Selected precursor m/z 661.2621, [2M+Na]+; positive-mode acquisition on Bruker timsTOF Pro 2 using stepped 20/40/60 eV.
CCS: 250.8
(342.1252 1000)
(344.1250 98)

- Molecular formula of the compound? C16H21N3O2S
